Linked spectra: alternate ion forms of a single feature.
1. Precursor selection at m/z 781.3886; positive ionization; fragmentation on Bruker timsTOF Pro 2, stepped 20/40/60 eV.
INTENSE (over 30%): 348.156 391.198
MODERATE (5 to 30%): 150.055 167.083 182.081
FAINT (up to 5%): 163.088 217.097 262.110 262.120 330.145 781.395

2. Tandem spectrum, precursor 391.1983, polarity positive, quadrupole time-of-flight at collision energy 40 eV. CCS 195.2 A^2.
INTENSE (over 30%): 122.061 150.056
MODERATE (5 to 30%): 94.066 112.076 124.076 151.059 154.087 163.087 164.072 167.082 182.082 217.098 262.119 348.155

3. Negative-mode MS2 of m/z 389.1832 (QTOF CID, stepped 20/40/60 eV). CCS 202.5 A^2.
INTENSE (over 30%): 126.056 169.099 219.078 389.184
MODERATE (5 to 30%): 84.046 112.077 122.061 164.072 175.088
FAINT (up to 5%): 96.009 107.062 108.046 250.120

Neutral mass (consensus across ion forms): 390.1907 from 781.3886 as [2M+H]+; 390.1910 from 391.1983 as [M+H]+; 390.1905 from 389.1832 as [M-H]-
{"formula": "C19H26N4O5", "fragments": "from the [M+H]+ precursor, 182.082 C9H12NO3+; 167.082 C8H11N2O2+; 150.056 C8H8NO2+; 122.061 C7H8NO+; 94.066 C6H8N+", "smiles": "Cc1nc(C2CC2)oc1C(=O)NCC1(O)CN(C(=O)C2CCC(=O)N(C)C2)C1"}
